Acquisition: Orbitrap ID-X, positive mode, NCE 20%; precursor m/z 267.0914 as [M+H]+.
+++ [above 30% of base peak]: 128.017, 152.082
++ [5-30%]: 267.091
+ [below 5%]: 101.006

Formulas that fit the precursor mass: C11H11F5N2 (-0.4 ppm), C9H8F2N8 (+0.5 ppm), C11H14N4O2S (+1.4 ppm), C9H16FN2O4P (+3.6 ppm), C9H19N2O3PS (-4.8 ppm); 12 CHNOPSFCl formulas within 5 ppm
Which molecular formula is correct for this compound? C11H14N4O2S
Interpreted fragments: 152.082 C7H10N3O+; 128.017 C5H6NOS+
What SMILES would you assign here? COc1nscc1CN(C)c1nccc(CO)n1
